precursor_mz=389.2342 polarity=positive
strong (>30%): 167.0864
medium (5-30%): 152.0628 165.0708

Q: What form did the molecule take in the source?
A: [M+H]+
Q: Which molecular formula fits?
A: C24H28N4O
Q: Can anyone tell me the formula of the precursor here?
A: C24H29N4O+
Q: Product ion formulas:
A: 167.0864 C13H11+; 165.0708 C13H9+
Q: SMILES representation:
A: c1ccc(C(c2ccccc2)N2CCN(Cc3nnc(C4CCC4)o3)CC2)cc1
Q: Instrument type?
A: Bruker timsTOF Pro 2
Q: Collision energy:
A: stepped 20/40/60 eV
Q: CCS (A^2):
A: 196.5
